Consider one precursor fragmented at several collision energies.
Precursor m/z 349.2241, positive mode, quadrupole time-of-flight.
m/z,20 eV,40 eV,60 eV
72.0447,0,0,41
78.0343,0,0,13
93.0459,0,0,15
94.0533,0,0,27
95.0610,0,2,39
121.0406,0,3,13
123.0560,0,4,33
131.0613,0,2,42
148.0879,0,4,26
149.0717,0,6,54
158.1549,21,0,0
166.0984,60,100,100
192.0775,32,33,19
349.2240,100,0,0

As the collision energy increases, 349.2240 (C18H29N4O3+) gives way to 166.0984 (C8H12N3O+) as the dominant ion.
ADDUCT: [M+H]+
FRAGMENTS: 192.0775 C9H10N3O2+, 166.0984 C8H12N3O+, 158.1549 C9H20NO+, 149.0717 C8H9N2O+, 148.0879 C8H10N3+, 131.0613 C8H7N2+, 123.0560 C6H7N2O+, 121.0406 C6H5N2O+
FORMULA: C18H28N4O3
SMILES: CN(C)C(=O)c1ccnc(NC(=O)NCC(C)(C)C2CCOCC2)c1
